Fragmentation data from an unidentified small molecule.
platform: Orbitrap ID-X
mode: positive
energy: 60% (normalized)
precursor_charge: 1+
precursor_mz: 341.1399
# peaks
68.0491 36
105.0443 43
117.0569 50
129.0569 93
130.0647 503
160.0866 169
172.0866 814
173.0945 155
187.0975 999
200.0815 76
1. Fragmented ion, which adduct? [M+H]+
2. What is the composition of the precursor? C18H18FN4O2+
3. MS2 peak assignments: 187.0975 C10H11N4+, 173.0945 C10H11N3+, 172.0866 C10H10N3+, 160.0866 C9H10N3+, 130.0647 C9H8N+
4. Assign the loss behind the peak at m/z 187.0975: C8H7FO2
5. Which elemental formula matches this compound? C18H17FN4O2
6. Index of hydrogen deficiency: 12
7. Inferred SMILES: c1cccnc1-c1cc(CNC(=O)COc2ccccc2F)n(C)n1
